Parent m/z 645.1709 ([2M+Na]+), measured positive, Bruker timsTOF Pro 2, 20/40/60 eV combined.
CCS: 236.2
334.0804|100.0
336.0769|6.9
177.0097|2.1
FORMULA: C14H15F2N3OS
